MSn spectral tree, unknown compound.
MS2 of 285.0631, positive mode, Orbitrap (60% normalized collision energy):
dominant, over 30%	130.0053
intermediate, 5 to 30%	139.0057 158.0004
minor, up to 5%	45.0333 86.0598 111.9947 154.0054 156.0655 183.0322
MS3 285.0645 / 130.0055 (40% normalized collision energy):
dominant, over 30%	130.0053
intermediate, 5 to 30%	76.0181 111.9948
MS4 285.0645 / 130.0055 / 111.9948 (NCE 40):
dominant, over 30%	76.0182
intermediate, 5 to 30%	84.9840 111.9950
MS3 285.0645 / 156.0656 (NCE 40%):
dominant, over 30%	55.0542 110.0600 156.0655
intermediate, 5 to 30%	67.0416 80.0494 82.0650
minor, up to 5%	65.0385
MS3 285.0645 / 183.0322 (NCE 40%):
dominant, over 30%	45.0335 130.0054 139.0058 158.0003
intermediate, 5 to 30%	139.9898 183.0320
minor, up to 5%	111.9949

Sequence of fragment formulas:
C12H14ClN2O4+, minus C5H4ClNO gives C7H10NO3+
C12H14ClN2O4+, minus C4H6O3 gives C8H8ClN2O+
1. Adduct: [M+H]+
2. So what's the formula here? C12H13ClN2O4
3. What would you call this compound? 2-[4-(5-chloropyridine-2-carbonyl)morpholin-3-yl]acetic acid
4. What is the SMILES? O=C(O)CC1COCCN1C(=O)c1ccc(Cl)cn1
